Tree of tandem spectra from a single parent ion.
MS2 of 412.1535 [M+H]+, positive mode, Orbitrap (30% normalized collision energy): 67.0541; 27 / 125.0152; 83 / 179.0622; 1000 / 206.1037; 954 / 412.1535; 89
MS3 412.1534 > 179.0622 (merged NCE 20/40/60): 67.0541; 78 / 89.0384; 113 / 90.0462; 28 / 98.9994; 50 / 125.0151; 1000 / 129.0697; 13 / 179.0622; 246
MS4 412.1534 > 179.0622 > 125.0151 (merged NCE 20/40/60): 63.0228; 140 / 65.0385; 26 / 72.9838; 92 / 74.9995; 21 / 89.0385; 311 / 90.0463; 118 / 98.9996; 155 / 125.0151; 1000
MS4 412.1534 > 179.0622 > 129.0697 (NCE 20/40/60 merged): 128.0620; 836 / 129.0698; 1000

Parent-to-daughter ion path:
C21H23ClN5O2+ -(C10H11N5O2)-> C11H12Cl+ -(C4H6)-> C7H6Cl+
C21H23ClN5O2+ -(C10H11N5O2)-> C11H12Cl+ -(CH3Cl)-> C10H9+
1. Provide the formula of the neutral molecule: C21H22ClN5O2
2. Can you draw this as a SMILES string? Cc1cc(NC(=O)C2(c3ccc(Cl)cc3)CCCC2)n(-c2nc(=O)cc(C)[nH]2)n1
